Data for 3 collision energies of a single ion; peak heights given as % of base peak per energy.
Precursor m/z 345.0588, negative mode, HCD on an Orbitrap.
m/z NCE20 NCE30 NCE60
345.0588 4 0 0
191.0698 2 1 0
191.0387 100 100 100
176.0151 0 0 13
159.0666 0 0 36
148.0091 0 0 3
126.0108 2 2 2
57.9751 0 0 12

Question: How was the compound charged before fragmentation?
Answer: [M-H]-
Question: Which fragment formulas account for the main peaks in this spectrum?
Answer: 159.0666 C8H7N4-
Question: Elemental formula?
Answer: C14H14N6OS2
Question: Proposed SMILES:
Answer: CC(=O)Nc1nc(CSc2nnc(-c3ccncc3)n2C)cs1
